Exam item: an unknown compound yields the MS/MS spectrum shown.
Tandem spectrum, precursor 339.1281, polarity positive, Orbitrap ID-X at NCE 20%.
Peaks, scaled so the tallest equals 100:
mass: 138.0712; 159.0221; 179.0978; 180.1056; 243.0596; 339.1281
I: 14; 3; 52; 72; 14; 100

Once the [M+H]+ adduct is accounted for, M = 339.1281 - 1.0073 = 338.1208 Da.
Accurate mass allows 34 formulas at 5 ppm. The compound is C15H19FN4O2S (-1.3 ppm, 8 rings plus double bonds).
Interpretation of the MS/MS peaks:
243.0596 C10H12FN2O2S+, loss of C5H8N2
179.0978 C10H12FN2+, loss of C5H8N2O2S
159.0221 C5H7N2O2S+, loss of C10H13FN2
138.0712 C8H9FN+, loss of C7H11N3O2S
Observed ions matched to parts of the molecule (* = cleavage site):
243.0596 *S(=O)(=O)N1CCN(c2ccccc2F)CC1
179.0978 *N1CCN(c2ccccc2F)CC1
159.0221 *S(=O)(=O)c1cn(C)nc1C
The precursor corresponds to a C15H19FN4O2S species with structure Cc1nn(C)cc1S(=O)(=O)N1CCN(c2ccccc2F)CC1.
